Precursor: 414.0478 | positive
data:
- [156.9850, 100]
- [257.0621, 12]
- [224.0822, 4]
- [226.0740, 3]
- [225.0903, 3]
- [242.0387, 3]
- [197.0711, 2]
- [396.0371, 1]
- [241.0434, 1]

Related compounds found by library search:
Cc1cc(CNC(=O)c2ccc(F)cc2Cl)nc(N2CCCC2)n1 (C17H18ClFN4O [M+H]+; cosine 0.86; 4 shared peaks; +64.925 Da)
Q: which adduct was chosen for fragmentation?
[M+H]+
Possible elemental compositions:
C14H18Cl2F5NOS (-0.3 ppm), C20H13ClFN3O2S (+1.0 ppm), C12H26Cl2NO4PS2 (-3.1 ppm); 122 CHNOPSFCl formulas within 5 ppm
Composition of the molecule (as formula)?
C20H13ClFN3O2S
Exercise: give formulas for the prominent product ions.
224.0822 C13H10N3O+, 156.9850 C7H3ClFO+
What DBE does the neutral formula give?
15
2D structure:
CN1C(=O)c2cccnc2Sc2cc(NC(=O)c3c(F)cccc3Cl)ccc21
Which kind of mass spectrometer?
Orbitrap ID-X
Collision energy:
60% (normalized)
